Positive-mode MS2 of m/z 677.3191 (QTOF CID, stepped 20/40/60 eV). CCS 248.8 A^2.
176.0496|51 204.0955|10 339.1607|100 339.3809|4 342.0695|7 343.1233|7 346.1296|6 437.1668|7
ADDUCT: [2M+H]+
NEUTRAL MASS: 338.1543
FORMULA: C19H19FN4O
GROUPS: amide, benzene ring, indole, piperidine, pyrimidine, aryl fluoride
SMILES: Cn1cc(C(=O)N2CCC(c3ccncn3)CC2)c2cc(F)ccc21
